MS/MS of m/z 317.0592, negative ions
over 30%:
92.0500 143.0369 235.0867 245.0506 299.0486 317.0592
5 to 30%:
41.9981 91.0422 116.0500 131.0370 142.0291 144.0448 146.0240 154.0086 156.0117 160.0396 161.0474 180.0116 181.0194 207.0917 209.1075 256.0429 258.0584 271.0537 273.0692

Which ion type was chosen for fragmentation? [M-H]-
Candidate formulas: C18H10F4O (-0.9 ppm), C15H14N2O4S (-3.0 ppm), C10H17F2O7P (-4.8 ppm); 38 CHNOPSFCl formulas within 5 ppm
What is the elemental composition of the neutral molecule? C15H14N2O4S
Assign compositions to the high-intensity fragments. 299.0486 C15H11N2O3S-; 256.0429 C14H10NO2S-; 161.0474 C9H7NO2-; 116.0500 C8H6N-; 92.0500 C6H6N-
Predicted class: Cinnamic acids and derivatives
Best-matching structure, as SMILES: O=C(C=Cc1cccc(S(=O)(=O)Nc2ccccc2)c1)NO
Which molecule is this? Belinostat
Instrument: Orbitrap ID-X
Collision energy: NCE 30
